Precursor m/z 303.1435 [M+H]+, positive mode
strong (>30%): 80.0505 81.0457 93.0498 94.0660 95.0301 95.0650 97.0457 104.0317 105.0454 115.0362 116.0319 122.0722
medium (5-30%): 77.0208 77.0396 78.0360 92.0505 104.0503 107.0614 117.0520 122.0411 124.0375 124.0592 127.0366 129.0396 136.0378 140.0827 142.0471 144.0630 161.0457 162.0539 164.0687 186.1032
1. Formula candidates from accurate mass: C12H24F2O4S (-0.4 ppm), C13H17F3N4O (+2.6 ppm), C11H23FO8 (-4.9 ppm), C15H18N4O3 (-5.5 ppm); 33 CHNOPSFCl formulas within 10 ppm
2. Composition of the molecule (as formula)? C13H17F3N4O
3. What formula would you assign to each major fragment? 164.0687 C7H9F3N+, 162.0539 C7H7F3N+, 140.0827 C6H10N3O+, 136.0378 C5H5F3N+, 124.0375 C4H5F3N+, 117.0520 C6H7F2+, 104.0317 C4H4F2N+, 77.0208 C3H3F2+
4. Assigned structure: Cc1cc(NCC23CNCC2(C(F)(F)F)C3)nc(CO)n1
5. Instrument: Bruker timsTOF Pro 2
6. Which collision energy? 60 eV
7. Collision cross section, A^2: 169.0
